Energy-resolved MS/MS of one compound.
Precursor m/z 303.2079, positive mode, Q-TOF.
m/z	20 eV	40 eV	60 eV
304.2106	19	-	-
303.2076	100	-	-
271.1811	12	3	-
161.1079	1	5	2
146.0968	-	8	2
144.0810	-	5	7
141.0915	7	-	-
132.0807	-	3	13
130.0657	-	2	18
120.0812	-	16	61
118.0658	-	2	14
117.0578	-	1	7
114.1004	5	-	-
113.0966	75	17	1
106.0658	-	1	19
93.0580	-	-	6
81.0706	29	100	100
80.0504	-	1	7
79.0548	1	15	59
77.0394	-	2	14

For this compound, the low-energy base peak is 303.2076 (C18H27N2O2+) and the high-energy base peak is 81.0706 (C6H9+).
1. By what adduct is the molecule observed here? [M+H]+
2. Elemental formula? C18H26N2O2
3. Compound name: 4-{1-[1-(methoxymethyl)cyclopentanecarbonyl]piperidin-4-yl}pyridine
4. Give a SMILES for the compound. COCC1(C(=O)N2CCC(c3ccncc3)CC2)CCCC1
